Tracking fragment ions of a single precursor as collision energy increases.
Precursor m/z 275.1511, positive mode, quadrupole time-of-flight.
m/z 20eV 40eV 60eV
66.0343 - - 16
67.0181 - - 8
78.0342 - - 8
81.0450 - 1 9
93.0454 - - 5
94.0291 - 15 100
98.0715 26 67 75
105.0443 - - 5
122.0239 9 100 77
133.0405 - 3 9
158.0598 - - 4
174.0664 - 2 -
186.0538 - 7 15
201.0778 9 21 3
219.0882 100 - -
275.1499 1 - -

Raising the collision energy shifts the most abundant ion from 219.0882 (C10H11N4O2+) to 94.0291 (C5H4NO+).
adduct	[M+H]+
fragments	219.0882 C10H11N4O2+; 201.0778 C10H9N4O+; 122.0239 C6H4NO2+; 98.0715 C4H8N3+; 94.0291 C5H4NO+; 66.0343 C4H4N+
formula	C14H18N4O2
smiles	Cc1cc(NC(=O)c2cccnc2O)n(C(C)(C)C)n1
